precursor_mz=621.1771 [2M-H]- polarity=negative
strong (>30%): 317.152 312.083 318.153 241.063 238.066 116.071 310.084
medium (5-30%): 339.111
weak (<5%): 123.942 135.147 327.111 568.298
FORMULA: C15H18ClNO4
PRECURSOR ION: C30H35Cl2N2O8-
SMILES: O=C(O)CCN(C(=O)c1cccc(Cl)c1)C1CCOCC1
INSTRUMENT: Bruker timsTOF Pro 2
COLLISION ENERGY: stepped 20/40/60 eV
CCS: 239.3
